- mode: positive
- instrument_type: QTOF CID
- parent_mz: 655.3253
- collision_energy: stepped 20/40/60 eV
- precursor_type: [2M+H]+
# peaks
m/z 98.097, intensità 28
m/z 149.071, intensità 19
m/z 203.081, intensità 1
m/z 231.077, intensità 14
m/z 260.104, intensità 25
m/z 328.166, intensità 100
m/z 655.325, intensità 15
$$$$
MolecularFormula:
C18H21N3O3
Note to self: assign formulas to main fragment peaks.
328.166 C18H22N3O3+, 260.104 C13H14N3O3+, 231.077 C12H11N2O3+, 149.071 C8H9N2O+, 98.097 C6H12N+
Notes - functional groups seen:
amide; lactam; benzene ring
Name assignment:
1-cyclopentyl-5-oxo-N-(3-oxo-2,3-dihydro-1H-isoindol-5-yl)pyrrolidine-3-carboxamide
Connectivity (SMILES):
O=C1NCc2ccc(NC(=O)C3CC(=O)N(C4CCCC4)C3)cc21
